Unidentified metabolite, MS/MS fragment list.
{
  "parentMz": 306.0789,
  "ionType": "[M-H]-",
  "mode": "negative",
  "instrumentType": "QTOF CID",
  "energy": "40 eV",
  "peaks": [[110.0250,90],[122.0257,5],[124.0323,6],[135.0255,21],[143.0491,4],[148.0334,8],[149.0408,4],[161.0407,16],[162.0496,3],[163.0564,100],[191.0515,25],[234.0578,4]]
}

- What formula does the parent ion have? C15H13FNO5-
- Propose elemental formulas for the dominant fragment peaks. 191.0515 C11H8FO2-; 163.0564 C10H8FO-; 161.0407 C10H6FO-; 124.0323 C10H4-; 110.0250 C5H4NO2-
- Going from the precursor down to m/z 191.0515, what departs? C4H5NO3
- What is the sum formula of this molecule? C15H14FNO5
- Anyone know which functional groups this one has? carboxylic acid; amide; benzene ring; furan; aryl fluoride
- Structural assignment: O=C(O)CCNC(=O)c1ccc(COc2ccc(F)cc2)o1
